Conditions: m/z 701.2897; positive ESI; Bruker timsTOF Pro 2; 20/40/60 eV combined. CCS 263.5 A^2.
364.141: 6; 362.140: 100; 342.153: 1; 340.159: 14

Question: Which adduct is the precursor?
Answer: [2M+Na]+
Question: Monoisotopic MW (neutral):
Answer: 339.1504
Question: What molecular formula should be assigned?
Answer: C17H25NO4S
Question: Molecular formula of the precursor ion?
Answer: C34H50N2NaO8S2+
Question: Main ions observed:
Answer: 362.140 C17H25NNaO4S+
